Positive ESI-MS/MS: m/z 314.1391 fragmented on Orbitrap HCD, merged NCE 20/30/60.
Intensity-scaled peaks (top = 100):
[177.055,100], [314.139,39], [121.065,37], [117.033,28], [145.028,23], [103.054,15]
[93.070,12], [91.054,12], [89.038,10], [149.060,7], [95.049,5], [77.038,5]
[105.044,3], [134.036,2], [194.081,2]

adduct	[M+H]+
formula	C18H19NO4
smiles	COc1cc(C=CC(=O)NCCc2ccc(O)cc2)ccc1O
name	N-trans-Feruloyltyramine
